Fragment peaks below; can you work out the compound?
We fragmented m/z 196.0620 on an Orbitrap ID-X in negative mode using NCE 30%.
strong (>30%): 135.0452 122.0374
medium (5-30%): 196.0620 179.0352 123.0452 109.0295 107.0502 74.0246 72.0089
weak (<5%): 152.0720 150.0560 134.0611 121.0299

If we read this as [M-H]-, the neutral should be 196.0620 + 1.0073 = 197.0693 Da.
Mass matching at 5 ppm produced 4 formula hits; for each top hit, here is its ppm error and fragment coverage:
C9H11NO4 +2.4 ppm, 100%
C6H12FNO5 -3.4 ppm, 11%
C7H13F2NOS +3.5 ppm, 11%
C10H7N5 -4.4 ppm, 0%
C9H11NO4 accounts for m/z 135.0452 as C8H7O2-, something the runner-up C6H12FNO5 cannot do.
Note: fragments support C9H11NO4 best. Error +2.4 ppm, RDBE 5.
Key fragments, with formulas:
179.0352 C9H7O4-, loss of ammonia (H3N)
135.0452 C8H7O2-, loss of CH3NO2
123.0452 C7H7O2-, loss of C2H3NO2
122.0374 C7H6O2-, loss of C2H4NO2
109.0295 C6H5O2-, loss of C3H5NO2
74.0246 C2H4NO2-, loss of C7H6O2; glycinate
72.0089 C2H2NO2-, loss of C7H8O2
Portions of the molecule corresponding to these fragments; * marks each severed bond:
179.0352 *C(Cc1ccc(O)c(O)c1)C(=O)O
135.0452 *C(*)Cc1ccc(O)c(O)c1
123.0452 *Cc1ccc(O)c(O)c1
122.0374 *Cc1ccc(O)c(O)c1
Annotated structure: Dl-dopa (C9H11NO4), C(c1ccc(O)c(O)c1)C(N)C(=O)O
Which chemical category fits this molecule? Carboxylic acids and derivatives
Source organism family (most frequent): Fabaceae
